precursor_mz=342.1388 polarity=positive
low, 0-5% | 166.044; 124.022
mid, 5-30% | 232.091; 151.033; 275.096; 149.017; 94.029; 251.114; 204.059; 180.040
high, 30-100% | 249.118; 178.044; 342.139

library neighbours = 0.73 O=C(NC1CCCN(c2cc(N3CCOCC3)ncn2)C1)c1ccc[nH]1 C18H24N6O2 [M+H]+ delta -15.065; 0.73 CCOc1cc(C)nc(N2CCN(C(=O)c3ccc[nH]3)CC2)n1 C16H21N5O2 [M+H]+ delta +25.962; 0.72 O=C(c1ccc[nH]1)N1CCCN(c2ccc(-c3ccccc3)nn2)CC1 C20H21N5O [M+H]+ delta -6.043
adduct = [M+H]+
neutral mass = 341.1310
formula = C17H19N5OS
precursor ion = C17H20N5OS+
fragments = 275.096 C13H15N4OS+; 249.118 C12H17N4S+; 232.091 C12H14N3S+; 204.059 C10H10N3S+; 178.044 C8H8N3S+; 151.033 C7H7N2S+; 149.017 C7H5N2S+; 94.029 C5H4NO+
rdbe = 11
smiles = Cc1cc2c(N3CCC(NC(=O)c4ccc[nH]4)CC3)ncnc2s1
instrument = Bruker timsTOF Pro 2
collision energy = stepped 20/40/60 eV
ccs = 186.3
